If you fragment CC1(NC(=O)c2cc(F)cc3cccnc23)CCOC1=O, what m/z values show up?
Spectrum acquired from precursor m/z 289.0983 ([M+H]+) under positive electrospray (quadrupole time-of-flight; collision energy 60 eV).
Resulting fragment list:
big peaks, above 30% of base peak: m/z 126.0342,146.0406
mid-size peaks, 5-30%: m/z 99.0233,100.0186,119.0297,154.0404,173.0513,174.0356
small peaks, below 5%: m/z 75.0237,95.0295
Collision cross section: 162.8
